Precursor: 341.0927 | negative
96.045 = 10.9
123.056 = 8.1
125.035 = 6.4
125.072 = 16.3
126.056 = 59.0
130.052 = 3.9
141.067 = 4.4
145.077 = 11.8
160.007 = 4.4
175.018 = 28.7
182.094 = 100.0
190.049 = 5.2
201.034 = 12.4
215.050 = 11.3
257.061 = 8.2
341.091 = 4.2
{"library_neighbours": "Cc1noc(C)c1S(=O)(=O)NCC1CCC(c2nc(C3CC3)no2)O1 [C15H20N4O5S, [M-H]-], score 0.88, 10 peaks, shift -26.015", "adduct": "[M-H]-", "neutral_mass": "342.0998", "candidate_formulas": "C13H18N4O5S (+0.5 ppm), C16H17F3N2OS (-4.1 ppm), C13H23FO5S2 (+8.4 ppm), C22H12F2N2 (+9.1 ppm); 89 CHNOPSFCl formulas within 10 ppm", "formula": "C13H18N4O5S", "fragments": "182.094 C8H12N3O2-, 175.018 C5H7N2O3S-, 126.056 C6H8NO2-", "smiles": "Cc1noc(C2CCC(CNS(=O)(=O)c3c(C)noc3C)O2)n1", "instrument": "Bruker timsTOF Pro 2", "collision_energy": "40 eV", "ccs": "178.4"}
